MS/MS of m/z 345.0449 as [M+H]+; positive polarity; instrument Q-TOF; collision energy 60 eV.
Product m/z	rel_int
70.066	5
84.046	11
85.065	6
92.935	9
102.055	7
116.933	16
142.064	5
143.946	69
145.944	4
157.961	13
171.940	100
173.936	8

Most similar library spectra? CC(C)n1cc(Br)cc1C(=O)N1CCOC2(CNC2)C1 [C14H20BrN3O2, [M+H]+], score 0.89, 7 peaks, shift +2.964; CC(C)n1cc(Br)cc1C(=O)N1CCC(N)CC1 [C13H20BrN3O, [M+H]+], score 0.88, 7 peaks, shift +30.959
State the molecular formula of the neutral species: C13H17BrN2O4
Which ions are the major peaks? 171.940 C5H3BrNO+, 143.946 C4H3BrN+, 102.055 C4H8NO2+, 85.065 C5H9O+, 84.046 C4H6NO+
Detected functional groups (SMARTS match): carboxylic acid; amide; aryl bromide
Predicted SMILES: O=C(O)CCN(C(=O)c1cc(Br)c[nH]1)C1CCOCC1
